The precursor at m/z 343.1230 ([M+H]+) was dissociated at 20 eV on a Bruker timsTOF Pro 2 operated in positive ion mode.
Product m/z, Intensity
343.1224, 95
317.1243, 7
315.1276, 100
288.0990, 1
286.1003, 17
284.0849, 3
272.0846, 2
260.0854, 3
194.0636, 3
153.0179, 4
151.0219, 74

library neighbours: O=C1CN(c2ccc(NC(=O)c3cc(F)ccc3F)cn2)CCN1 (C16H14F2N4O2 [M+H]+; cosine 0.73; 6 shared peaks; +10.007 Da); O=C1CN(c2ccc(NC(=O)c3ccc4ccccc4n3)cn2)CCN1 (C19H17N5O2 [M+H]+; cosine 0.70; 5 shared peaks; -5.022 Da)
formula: C17H18N4O2S
fragments: 315.1276 C16H19N4OS+; 286.1003 C15H16N3OS+; 260.0854 C13H14N3OS+; 151.0219 C8H7OS+
smiles: CSc1ccccc1C(=O)Nc1ccc(N2CCNC(=O)C2)nc1
